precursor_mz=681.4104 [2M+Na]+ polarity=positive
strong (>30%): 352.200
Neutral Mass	329.2103
Formula	C19H27N3O2
Instrument	Bruker timsTOF Pro 2
Collision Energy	20 eV
Ccs	257.8
